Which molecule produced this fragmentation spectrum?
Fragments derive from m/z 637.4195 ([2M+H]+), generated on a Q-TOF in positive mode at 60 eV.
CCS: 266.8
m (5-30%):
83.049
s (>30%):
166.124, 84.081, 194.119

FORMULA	C17H26N4O2
SMILES	CCCc1cc(NC(=O)C2CCCCN2C(=O)C2CC2C)n[nH]1
